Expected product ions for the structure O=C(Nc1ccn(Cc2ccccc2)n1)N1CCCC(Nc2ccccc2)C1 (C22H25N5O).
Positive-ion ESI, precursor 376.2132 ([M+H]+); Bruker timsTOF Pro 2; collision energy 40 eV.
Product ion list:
> 30 %: 91.055 [C7H7+]	84.081 [C5H10N+] | 5–30 %: 200.082 [C11H10N3O+]
